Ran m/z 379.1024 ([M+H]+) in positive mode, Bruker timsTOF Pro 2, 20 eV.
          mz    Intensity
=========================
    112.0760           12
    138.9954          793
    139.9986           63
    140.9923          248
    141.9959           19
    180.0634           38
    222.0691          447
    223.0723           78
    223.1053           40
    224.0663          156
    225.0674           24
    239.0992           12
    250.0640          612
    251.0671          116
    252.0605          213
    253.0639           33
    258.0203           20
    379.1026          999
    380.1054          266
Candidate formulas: C19H17ClF2N2O2 (+1.2 ppm), C12H25ClFN2O4PS (+1.6 ppm), C12H20ClN6O4P (-5.5 ppm); 156 CHNOPSFCl formulas within 10 ppm
Molecular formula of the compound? C19H17ClF2N2O2
What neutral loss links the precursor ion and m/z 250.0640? C6H5F2N
Which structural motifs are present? amide; benzene ring; piperidine; aryl fluoride; aryl chloride
Molecular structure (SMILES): c1cc(F)c(NC(=O)C2CCCN(C(=O)c3ccc(Cl)cc3)C2)cc1F
Annotated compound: 1-(4-chlorobenzoyl)-N-(2,5-difluorophenyl)piperidine-3-carboxamide
